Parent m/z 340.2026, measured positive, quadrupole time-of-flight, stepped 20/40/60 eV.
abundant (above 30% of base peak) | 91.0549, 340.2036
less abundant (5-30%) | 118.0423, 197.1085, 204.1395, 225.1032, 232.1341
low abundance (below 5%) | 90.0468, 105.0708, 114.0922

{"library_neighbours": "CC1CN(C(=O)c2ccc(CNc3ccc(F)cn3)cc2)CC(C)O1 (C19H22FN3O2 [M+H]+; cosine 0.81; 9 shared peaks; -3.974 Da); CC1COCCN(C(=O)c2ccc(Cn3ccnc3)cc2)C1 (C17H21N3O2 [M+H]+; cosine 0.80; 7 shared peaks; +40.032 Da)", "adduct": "[M+H]+", "candidate_formulas": "C11H27FN7O2P (+1.6 ppm), C20H25N3O2 (+1.9 ppm), C17H29ClF3N (+3.7 ppm), C12H29N5O4S (+3.8 ppm); 29 CHNOPSFCl formulas within 10 ppm", "formula": "C20H25N3O2", "smiles": "Cc1ccnc(NCc2ccc(C(=O)N3CC(C)OC(C)C3)cc2)c1"}
